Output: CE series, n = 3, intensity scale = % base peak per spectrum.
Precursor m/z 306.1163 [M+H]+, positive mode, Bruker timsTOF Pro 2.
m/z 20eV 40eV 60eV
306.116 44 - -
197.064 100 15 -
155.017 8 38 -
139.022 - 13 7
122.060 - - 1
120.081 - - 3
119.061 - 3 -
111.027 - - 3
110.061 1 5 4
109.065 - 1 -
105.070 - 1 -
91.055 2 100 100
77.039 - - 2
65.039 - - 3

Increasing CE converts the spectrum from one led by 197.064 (C10H13O2S+) to one led by 91.055 (C7H7+).
State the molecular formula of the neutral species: C16H19NO3S. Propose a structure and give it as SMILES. O=S(=O)(CCCOc1ccc(C)nc1)c1ccc(C)cc1.
